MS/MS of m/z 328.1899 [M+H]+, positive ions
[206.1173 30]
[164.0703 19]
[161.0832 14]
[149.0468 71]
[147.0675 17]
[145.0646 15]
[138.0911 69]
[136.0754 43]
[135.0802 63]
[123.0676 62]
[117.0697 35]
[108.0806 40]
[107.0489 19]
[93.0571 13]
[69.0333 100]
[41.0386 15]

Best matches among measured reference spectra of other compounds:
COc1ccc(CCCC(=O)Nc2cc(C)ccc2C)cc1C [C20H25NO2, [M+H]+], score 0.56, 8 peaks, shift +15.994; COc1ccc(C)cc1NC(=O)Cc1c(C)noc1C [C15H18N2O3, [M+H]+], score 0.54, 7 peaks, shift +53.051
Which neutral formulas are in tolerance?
C20H25NO3 (-2.5 ppm), C11H27FN5O3P (-2.8 ppm), C14H30ClNO5 (+4.2 ppm), C13H31ClN3O2P (-4.9 ppm); 16 CHNOPSFCl formulas within 5 ppm
What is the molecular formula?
C20H25NO3
What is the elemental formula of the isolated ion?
C20H26NO3+
Which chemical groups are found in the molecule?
amide; methoxy; benzene ring
Annotated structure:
CCc1ccc(OCCCC(=O)Nc2cc(C)ccc2OC)cc1
Instrument:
Orbitrap ID-X
Energy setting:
60% (normalized)
